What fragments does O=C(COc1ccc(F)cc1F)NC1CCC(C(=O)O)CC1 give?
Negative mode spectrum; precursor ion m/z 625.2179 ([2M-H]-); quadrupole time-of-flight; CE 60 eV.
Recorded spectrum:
{"mz": 292.0989, "int": 999} [C15H15FNO4-]
{"mz": 312.1053, "int": 980} [C15H16F2NO4-]
{"mz": 166.0313, "int": 910} [C8H5FNO2-]
{"mz": 124.0765, "int": 144} [C7H10NO-]
{"mz": 234.0932, "int": 119} [C13H13FNO2-]
{"mz": 142.0871, "int": 105} [C7H12NO2-]
{"mz": 152.0715, "int": 75} [C8H10NO2-]
{"mz": 264.1047, "int": 68} [C14H15FNO3-]
{"mz": 167.0154, "int": 65}
{"mz": 154.0871, "int": 50} [C8H12NO2-]
{"mz": 169.0109, "int": 48} [C8H3F2O2-]
{"mz": 138.0354, "int": 45}
{"mz": 182.0818, "int": 33} [C9H12NO3-]
{"mz": 138.0117, "int": 32}
{"mz": 139.0196, "int": 30}
{"mz": 274.0891, "int": 27}
{"mz": 218.0995, "int": 26}
{"mz": 141.0148, "int": 24}
Ion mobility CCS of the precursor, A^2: 243.3
